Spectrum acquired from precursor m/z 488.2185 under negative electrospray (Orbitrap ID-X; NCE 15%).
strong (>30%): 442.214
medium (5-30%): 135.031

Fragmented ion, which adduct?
[M+HCOO]-
Which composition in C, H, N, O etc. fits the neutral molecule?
C27H29N3O3
Major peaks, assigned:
442.214 C27H28N3O3-
double_bond_equivalents:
15
Which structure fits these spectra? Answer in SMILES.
O=C1Nc2ccccc2C1C1CCN(C(=O)C2CC(=O)N(c3ccc4c(c3)CCC4)C2)CC1
